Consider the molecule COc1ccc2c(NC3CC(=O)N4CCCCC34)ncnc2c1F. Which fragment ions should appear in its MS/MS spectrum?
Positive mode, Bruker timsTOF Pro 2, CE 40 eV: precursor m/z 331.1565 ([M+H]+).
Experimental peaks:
peak_list <- data.frame(MZ = c(331.1564, 194.0727, 181.0770, 179.0575, 177.0462, 151.0546, 138.0915, 136.0758, 110.0967, 110.0607, 95.0860, 82.0653),
  height = c(0.082, 1.000, 0.045, 0.341, 0.031, 0.036, 0.458, 0.034, 0.041, 0.034, 0.028, 0.048),
  annotation = c("C17H20FN4O2+", "C9H9FN3O+", NA, NA, "C9H6FN2O+", NA, "C8H12NO+", "C8H10NO+", "C7H12N+", NA, "C7H11+", "C5H8N+"))
Ion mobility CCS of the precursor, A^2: 182.1
